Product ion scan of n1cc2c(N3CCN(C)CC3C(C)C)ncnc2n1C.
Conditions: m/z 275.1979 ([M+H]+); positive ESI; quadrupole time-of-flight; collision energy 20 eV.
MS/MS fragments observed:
strong (>30%): 275.1982 [C14H23N6+] 218.1404 [C11H16N5+] 176.0939 [C8H10N5+]
medium (5-30%): 244.1559 [C13H18N5+] 126.1282 [C8H16N+]
